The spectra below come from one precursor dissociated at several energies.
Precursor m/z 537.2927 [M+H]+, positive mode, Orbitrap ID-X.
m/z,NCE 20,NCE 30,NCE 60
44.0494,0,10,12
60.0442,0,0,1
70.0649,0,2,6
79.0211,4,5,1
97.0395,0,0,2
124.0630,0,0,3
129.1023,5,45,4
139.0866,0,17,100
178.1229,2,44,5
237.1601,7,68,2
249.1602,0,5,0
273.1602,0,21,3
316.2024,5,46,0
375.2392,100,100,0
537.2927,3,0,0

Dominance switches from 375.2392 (C20H31N4O3+) to 139.0866 (C7H11N2O+) across the collision energy range.
What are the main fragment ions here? 375.2392 C20H31N4O3+; 316.2024 C18H26N3O2+; 273.1602 C16H21N2O2+; 237.1601 C13H21N2O2+; 178.1229 C11H16NO+; 139.0866 C7H11N2O+; 129.1023 C6H13N2O+; 44.0494 C2H6N+
Neutral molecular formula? C26H40N4O8
Translate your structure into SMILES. Cc1cc(OCCCNCCC(N)=O)ccc1Cc1c(OC2OC(CO)C(O)C(O)C2O)n[nH]c1C(C)C
